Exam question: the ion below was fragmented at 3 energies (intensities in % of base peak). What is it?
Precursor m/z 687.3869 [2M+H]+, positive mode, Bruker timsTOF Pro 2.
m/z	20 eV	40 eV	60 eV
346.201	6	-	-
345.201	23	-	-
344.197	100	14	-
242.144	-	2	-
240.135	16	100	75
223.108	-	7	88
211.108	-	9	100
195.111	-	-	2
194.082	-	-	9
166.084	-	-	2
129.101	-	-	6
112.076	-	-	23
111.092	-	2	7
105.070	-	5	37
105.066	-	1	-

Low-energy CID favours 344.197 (C19H26N3O3+), whereas high-energy CID favours 211.108 (C10H15N2O3+).
{"fragments": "344.197 C19H26N3O3+, 240.135 C11H18N3O3+, 223.108 C11H15N2O3+, 211.108 C10H15N2O3+, 112.076 C6H10NO+, 105.070 C8H9+", "formula": "C19H25N3O3", "smiles": "CC(c1ccccc1)N1CC(C(=O)N2CCCC(C(N)=O)C2)CC1=O"}
